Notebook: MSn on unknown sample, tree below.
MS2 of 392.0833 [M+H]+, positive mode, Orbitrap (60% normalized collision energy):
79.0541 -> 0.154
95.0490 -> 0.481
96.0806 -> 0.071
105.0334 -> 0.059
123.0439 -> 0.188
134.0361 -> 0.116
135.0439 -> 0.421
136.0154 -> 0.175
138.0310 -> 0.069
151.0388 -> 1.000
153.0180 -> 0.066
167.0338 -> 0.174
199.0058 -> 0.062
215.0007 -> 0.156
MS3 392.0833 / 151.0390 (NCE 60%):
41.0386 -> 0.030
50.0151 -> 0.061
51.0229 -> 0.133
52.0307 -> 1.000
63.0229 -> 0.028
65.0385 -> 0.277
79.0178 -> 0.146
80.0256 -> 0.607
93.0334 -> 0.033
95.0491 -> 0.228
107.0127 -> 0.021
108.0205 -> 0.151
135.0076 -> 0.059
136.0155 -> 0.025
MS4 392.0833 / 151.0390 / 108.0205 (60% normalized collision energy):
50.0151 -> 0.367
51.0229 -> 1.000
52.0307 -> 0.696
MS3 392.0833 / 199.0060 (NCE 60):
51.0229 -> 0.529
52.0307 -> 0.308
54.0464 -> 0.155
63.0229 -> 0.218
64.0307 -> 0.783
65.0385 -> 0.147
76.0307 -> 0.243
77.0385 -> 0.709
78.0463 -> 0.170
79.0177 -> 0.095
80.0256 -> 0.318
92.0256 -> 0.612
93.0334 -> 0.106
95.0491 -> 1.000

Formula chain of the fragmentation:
C15H22NO7S2+, minus C7H15NO4S2 gives C8H7O3+, minus C2H3O gives C6H4O2+
C15H22NO7S2+, minus C7H15NO3S gives C8H7O4S+
Formula	C15H21NO7S2
Smiles	COc1ccc(S(=O)(=O)N2CCCC(S(C)(=O)=O)CC2)cc1C(=O)O
